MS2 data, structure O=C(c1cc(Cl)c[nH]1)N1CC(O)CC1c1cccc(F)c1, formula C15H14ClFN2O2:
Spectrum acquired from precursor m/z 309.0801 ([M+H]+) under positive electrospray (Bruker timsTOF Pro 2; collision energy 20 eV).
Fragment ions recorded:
309.0806|100
164.0878|64
127.9902|25
182.0983|15
147.0614|13
187.0274|10
291.0699|5
208.0773|4
123.0614|3
190.0676|2
Ion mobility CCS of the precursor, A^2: 168.7
